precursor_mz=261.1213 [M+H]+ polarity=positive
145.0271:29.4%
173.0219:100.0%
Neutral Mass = 260.1136
Formula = C12H15F3N2O
Precursor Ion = C12H16F3N2O+
Smiles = CC(CN)CNC(=O)c1ccc(C(F)(F)F)cc1
Instrument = Bruker timsTOF Pro 2
Collision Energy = 40 eV
Ccs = 162.0
